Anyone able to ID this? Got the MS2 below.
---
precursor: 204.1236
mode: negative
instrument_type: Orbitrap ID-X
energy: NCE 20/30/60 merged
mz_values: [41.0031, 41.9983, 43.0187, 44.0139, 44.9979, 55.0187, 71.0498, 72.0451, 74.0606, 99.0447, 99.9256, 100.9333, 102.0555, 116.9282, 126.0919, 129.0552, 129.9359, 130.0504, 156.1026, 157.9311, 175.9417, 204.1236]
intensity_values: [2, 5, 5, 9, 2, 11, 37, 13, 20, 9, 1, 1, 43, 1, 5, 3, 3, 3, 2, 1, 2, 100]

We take [M-H]-, so the intact neutral weighs 204.1236 + 1.0073 = 205.1309 Da.
Formula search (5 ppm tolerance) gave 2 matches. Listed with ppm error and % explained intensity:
C9H19NO4 -2.6 ppm, 95%
C10H20FNS +4.0 ppm, 0%
A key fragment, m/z 102.0555, matches C4H8NO2- derived from C9H19NO4 and has no counterpart in C10H20FNS.
Selected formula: C9H19NO4 (error -2.6 ppm, RDBE 1).
MS2 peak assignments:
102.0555 C4H8NO2-, loss of C5H10O2
99.0447 C5H7O2-, loss of C4H11NO2
74.0606 C3H8NO-, loss of C6H10O3
72.0451 C3H6NO-, loss of C6H12O3
71.0498 C4H7O-, loss of C5H11NO3
55.0187 C3H3O-, loss of C6H15NO3
44.0139 CH2NO-, loss of C8H16O3
43.0187 C2H3O-, loss of C7H15NO3
41.9983 CNO-, loss of C8H18O3; cyanate
Cleavage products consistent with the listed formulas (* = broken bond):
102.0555 *C(=O)NCCCO
99.0447 *C(=O)C(O)C(*)(C)C
74.0606 *NCCCO
72.0451 *NCCCO
What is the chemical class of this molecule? Fatty amides
The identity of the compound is CC(C)(CO)C(O)C(=O)NCCCO, formula C9H19NO4.
